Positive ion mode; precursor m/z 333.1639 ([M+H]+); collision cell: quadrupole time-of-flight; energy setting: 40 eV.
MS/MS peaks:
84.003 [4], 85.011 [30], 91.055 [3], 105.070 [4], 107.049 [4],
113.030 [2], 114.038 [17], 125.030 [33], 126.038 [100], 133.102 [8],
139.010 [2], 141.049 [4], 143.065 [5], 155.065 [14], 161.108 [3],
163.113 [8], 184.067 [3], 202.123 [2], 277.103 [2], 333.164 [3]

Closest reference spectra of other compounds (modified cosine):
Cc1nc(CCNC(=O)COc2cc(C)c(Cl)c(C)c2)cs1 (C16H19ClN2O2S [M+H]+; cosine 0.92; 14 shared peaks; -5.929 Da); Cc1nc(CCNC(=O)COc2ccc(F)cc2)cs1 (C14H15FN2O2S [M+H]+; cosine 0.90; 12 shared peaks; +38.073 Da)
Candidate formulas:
C18H24N2O2S (+2.3 ppm), C16H29O3PS (-2.6 ppm), C20H22F2O2 (-6.5 ppm), C15H26Cl2N4 (+9.5 ppm); 53 CHNOPSFCl formulas within 10 ppm
Molecular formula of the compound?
C18H24N2O2S
Precursor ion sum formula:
C18H25N2O2S+
Write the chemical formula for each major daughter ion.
163.113 C11H15O+, 155.065 C7H11N2S+, 143.065 C6H11N2S+, 133.102 C10H13+, 126.038 C6H8NS+, 125.030 C6H7NS+, 114.038 C5H8NS+, 107.049 C7H7O+
SMILES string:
c1cc(C(C)(C)C)ccc1OCC(=O)NCCc1csc(C)n1
